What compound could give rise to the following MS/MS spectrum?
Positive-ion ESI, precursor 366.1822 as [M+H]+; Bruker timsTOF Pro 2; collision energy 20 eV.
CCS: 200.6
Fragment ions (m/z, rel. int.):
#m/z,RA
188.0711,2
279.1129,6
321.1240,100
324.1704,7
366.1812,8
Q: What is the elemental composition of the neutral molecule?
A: C21H23N3O3
Q: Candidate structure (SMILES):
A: CCNC(=O)c1ccc(C)c(NC(=O)c2ccc3c(c2)CCN3C(C)=O)c1
Q: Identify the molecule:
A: 1-acetyl-N-[5-(ethylcarbamoyl)-2-methylphenyl]-2,3-dihydro-1H-indole-5-carboxamide
